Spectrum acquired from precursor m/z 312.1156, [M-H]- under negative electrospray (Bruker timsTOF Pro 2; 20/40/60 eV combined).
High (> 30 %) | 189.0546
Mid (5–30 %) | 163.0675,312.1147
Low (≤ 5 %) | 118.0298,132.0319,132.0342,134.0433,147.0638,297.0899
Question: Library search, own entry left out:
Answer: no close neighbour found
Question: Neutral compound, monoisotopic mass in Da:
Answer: 313.1227
Question: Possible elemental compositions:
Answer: C17H16FN3O2 (+0.7 ppm), C12H17ClFN7 (+3.4 ppm), C20H15N3O (+4.4 ppm), C10H21F2N5S2 (+7.1 ppm), C15H15F4N3 (+8.5 ppm); 35 CHNOPSFCl formulas within 10 ppm
Question: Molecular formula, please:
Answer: C17H16FN3O2
Question: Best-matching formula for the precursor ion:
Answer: C17H15FN3O2-
Question: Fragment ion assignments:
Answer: 297.0899 C16H12FN3O2-, 189.0546 C9H7N3O2-
Question: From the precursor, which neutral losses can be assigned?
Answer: CH3 (a methyl radical) to 297.0899
Question: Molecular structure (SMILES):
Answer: COc1ccc(-c2nnc(NCc3ccc(F)c(C)c3)o2)cc1
